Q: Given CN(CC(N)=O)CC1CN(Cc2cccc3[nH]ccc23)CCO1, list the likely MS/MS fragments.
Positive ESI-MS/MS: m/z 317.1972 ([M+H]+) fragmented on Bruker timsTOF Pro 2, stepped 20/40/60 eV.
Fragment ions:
77.039/33 C6H5+
103.054/50
130.065/999 C9H8N+
188.139/115 C8H18N3O2+
317.198/90 C17H25N4O2+
